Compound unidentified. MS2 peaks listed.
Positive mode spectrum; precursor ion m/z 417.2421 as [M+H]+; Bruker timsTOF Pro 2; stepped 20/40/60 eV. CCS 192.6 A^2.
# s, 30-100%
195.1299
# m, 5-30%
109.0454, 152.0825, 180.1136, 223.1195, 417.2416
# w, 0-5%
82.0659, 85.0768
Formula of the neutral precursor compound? C21H29FN6O2
Report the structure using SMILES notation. O=C(NCCCn1nc2n(c1=O)CCCC2)N1CCN(Cc2ccccc2F)CC1
